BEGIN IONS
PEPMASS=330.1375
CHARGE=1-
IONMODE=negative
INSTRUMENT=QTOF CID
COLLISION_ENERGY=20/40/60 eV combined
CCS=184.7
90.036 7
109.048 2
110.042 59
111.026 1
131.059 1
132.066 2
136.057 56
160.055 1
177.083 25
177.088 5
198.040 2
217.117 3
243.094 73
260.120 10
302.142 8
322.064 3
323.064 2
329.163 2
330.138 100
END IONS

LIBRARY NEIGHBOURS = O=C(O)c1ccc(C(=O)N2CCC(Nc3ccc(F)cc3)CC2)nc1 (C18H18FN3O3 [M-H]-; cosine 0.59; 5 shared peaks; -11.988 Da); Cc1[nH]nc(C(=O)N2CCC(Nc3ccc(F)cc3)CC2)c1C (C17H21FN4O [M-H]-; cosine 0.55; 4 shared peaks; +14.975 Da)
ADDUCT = [M-H]-
FORMULA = C16H18FN5O2
FRAGMENTS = 302.142 C15H17FN5O-, 136.057 C8H7FN-, 110.042 C6H5FN-
SMILES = CC(=O)NCc1cn(C2CCCN(c3cccc(F)c3)C2=O)nn1
